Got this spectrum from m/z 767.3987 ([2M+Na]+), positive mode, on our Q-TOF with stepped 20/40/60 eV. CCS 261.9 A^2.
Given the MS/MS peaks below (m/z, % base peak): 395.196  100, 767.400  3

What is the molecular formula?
C21H28N2O4
